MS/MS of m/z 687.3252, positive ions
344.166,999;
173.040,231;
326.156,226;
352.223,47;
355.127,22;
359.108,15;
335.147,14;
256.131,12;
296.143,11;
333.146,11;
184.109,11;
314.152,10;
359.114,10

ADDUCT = [2M+H]+
FORMULA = C20H22FNO3
PRECURSOR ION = C40H45F2N2O6+
SMILES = O=C(c1ccc(F)c2ccccc12)N1CCCC1C1COCCC1O
INSTRUMENT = Bruker timsTOF Pro 2
COLLISION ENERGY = stepped 20/40/60 eV
CCS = 246.8
